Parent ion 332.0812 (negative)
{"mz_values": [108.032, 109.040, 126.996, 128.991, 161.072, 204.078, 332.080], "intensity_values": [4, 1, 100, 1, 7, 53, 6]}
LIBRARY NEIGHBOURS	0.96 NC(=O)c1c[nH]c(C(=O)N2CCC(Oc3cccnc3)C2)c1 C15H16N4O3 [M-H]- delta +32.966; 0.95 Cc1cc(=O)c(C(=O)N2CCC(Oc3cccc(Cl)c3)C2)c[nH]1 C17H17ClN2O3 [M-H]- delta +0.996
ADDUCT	[M-H]-
CANDIDATE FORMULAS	C16H16ClN3O3 (+1.4 ppm), C15H21Cl2NO3 (-4.1 ppm), C22H11N3O (-5.2 ppm), C10H21Cl2N3O5 (+8.0 ppm); 73 CHNOPSFCl formulas within 10 ppm
FORMULA	C16H16ClN3O3
SMILES	NC(=O)c1c[nH]c(C(=O)N2CCC(Oc3cccc(Cl)c3)C2)c1
INSTRUMENT	Bruker timsTOF Pro 2
COLLISION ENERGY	stepped 20/40/60 eV
CCS	185.7
